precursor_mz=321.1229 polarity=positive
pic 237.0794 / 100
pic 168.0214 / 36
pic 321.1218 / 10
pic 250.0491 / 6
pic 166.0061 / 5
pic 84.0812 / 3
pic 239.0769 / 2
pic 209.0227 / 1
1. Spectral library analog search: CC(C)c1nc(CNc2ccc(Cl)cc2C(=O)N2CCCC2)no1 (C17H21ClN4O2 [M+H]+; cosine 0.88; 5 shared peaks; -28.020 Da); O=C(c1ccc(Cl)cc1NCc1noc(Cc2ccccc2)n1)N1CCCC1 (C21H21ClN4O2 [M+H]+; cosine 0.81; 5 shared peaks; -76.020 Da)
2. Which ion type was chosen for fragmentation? [M+H]+
3. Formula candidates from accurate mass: C14H17ClN6O (+1.2 ppm), C12H21N2O6P (+5.9 ppm), C17H15F3N2O (+6.2 ppm), C9H23ClFN4O3P (-7.5 ppm), C11H20F4N2O2S (-7.9 ppm); 59 CHNOPSFCl formulas within 10 ppm
4. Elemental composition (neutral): C14H17ClN6O
5. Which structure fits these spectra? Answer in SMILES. c1(NCc2nnnn2C)ccc(Cl)cc1C(=O)N1CCCC1
6. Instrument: Bruker timsTOF Pro 2
7. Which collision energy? 20 eV
8. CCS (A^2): 244.5
